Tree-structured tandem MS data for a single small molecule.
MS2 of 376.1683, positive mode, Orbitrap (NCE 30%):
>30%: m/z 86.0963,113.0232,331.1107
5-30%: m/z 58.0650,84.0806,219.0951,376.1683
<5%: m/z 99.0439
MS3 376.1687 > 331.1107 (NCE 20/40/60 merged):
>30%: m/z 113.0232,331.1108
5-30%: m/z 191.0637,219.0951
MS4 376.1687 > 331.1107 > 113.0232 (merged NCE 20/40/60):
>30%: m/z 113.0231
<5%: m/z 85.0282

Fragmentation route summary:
C19H26N3O3S+ -(C2H7N)-> C17H19N2O3S+ -(C12H14N2S)-> C5H5O3+
Adduct: [M+H]+
Formula: C19H25N3O3S
Smiles: Cc1cc(C)c2nc(N(CCCN(C)C)C(=O)C3=COCCO3)sc2c1
